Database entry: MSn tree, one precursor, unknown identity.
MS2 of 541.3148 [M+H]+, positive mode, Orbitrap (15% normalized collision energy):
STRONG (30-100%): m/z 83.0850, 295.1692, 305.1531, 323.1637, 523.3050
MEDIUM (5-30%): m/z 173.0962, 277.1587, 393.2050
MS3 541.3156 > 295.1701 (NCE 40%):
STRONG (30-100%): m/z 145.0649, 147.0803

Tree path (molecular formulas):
C32H45O7+ -(C12H22O5)-> C20H23O2+
Question: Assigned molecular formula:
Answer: C32H44O7
Question: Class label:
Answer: Steroids and steroid derivatives / Pregnane steroids
Question: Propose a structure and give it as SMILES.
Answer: O=C1C=CC2(C)C(=C1)CCC1C2C(O)CC2(C)C1CC1OC(C3CCCCC3)OC12C(=O)COC(=O)C(C)C
Question: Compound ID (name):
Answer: Ciclesonide
